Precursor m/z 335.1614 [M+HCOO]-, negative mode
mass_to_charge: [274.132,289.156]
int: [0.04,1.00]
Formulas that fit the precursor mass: C16H22N2O3 (+0.5 ppm), C9H22N8OS (-1.8 ppm), C13H23FN2O4 (-3.4 ppm); 6 CHNOPSFCl formulas within 5 ppm. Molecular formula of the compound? C16H22N2O3. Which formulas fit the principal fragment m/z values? 289.156 C16H21N2O3-; 274.132 C15H18N2O3-. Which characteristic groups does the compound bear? amide, lactam, methoxy, benzene ring. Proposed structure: O(C)c1cc(C)c(NC(=O)C2CCCC(=O)N2)c(C)c1C. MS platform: Orbitrap ID-X. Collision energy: NCE 20%.
